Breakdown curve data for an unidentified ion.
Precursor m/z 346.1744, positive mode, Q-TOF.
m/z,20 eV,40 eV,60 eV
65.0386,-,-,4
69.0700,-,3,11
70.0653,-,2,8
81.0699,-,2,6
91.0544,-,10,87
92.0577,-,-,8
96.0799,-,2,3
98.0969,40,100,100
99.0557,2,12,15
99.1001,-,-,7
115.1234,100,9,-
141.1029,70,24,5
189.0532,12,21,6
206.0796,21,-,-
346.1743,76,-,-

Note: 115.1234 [C6H15N2+] is the top peak at low CE, replaced by 98.0969 [C6H12N+] once the energy is high.
State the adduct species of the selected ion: [M+H]+. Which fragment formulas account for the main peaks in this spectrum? 206.0796 C9H11F3NO+; 189.0532 C9H8F3O+; 141.1029 C7H13N2O+; 115.1234 C6H15N2+; 99.0557 C4H7N2O+; 98.0969 C6H12N+; 91.0544 C7H7+; 69.0700 C5H9+. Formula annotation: C16H22F3N3O2. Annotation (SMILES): N(C(=O)NCc1ccccc1OCC(F)(F)F)C1CCNC(C)C1.
